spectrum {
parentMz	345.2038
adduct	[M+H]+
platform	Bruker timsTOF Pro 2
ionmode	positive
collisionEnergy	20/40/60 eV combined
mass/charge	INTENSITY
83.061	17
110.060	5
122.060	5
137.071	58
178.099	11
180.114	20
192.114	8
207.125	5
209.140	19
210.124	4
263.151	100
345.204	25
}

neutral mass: 344.1961
precursor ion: C17H25N6O2+
fragments: 263.151 C13H19N4O2+, 209.140 C10H17N4O+, 180.114 C9H14N3O+, 137.071 C7H9N2O+, 83.061 C4H7N2+
formula: C17H24N6O2
rdbe: 9
groups: amide, phenol, aniline nitrogen, pyrrolidine, pyrazole, pyrimidine
smiles: Cc1cnn(CCC(=O)N2CCC(c3cc(O)nc(N(C)C)n3)C2)c1
